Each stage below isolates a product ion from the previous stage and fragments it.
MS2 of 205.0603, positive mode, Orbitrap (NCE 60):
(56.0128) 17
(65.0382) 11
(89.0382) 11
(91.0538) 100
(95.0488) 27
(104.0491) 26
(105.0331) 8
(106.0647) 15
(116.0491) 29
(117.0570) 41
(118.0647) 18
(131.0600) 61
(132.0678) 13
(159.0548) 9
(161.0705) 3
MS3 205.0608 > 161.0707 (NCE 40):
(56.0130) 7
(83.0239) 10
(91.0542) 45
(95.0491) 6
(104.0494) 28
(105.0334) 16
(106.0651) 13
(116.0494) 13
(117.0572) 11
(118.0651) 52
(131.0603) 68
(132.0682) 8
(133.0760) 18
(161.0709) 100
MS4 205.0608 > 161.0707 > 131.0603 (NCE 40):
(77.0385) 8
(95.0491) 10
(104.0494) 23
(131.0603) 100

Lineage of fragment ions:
C10H9N2O3+ -(CO2)-> C9H9N2O+ -(CH2O)-> C8H7N2+
ADDUCT: [M+H]+
FORMULA: C10H8N2O3
SMILES: O=C(O)c1ccc(-n2cc[nH]c2=O)cc1
